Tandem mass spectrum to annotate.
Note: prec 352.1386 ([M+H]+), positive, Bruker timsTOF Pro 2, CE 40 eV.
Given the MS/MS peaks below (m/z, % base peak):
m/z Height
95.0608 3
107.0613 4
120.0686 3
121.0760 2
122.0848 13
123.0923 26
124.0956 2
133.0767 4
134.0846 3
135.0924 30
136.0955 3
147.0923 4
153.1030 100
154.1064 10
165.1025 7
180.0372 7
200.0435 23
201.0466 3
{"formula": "C16H16F3N5O", "smiles": "Cn1ccnc1C1OCCC1CNc1nc(C(F)(F)F)ccc1C#N", "name": "2-({[(2R,3S)-2-(1-methyl-1H-imidazol-2-yl)oxolan-3-yl]methyl}amino)-6-(trifluoromethyl)pyridine-3-carbonitrile"}
